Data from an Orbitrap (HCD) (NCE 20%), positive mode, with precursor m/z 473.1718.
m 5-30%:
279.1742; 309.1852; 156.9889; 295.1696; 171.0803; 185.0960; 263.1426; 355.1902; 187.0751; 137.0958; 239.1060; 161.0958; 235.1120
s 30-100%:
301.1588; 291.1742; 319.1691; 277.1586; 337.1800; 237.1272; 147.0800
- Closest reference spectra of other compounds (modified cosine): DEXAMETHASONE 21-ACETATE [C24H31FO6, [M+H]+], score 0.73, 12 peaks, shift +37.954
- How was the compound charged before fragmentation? [M+H]+
- So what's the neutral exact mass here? 472.1662
- what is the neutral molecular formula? C22H30FO8P
- Formula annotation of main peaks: 337.1800 C22H25O3+, 319.1691 C22H23O2+, 277.1586 C20H21O+, 237.1272 C17H17O+, 147.0800 C10H11O+
- So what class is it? Pregnane steroids
- Deduced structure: CC1CC2C3CCC4=CC(=O)C=CC4(C)C3(F)C(O)CC2(C)C1(O)C(=O)COP(=O)(O)O
